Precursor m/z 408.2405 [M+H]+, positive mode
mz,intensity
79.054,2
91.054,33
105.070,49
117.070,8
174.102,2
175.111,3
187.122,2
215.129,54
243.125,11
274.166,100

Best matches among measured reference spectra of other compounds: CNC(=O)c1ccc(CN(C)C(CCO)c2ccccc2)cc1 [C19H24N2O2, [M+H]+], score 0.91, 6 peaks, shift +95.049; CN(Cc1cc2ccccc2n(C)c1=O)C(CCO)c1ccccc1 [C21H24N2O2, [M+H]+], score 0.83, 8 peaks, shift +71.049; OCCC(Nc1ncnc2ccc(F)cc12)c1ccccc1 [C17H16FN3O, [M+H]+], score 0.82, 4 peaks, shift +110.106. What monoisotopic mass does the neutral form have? 407.2321. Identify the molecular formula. C23H29N5O2. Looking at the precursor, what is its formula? C23H30N5O2+. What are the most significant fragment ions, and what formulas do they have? 274.166 C14H20N5O+; 243.125 C13H15N4O+; 215.129 C12H15N4+; 175.111 C12H15O+; 117.070 C9H9+; 105.070 C8H9+; 91.054 C7H7+. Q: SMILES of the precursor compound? Cc1cc(C)nc(-n2nc(C)c(CC(=O)N(C)C(CCO)c3ccccc3)c2C)n1. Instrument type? Bruker timsTOF Pro 2. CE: 40 eV. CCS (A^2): 207.1.
